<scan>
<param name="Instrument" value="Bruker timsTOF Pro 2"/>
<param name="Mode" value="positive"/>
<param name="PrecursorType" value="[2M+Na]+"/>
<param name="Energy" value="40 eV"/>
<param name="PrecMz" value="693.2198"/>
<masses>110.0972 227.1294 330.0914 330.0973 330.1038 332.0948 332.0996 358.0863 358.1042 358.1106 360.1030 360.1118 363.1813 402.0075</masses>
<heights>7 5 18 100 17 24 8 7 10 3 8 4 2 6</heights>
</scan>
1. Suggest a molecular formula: C15H18ClN5O2
2. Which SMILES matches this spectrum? O1C(CNC(=O)c2ccc(-n3cnnn3)cc2Cl)CCC1(C)C
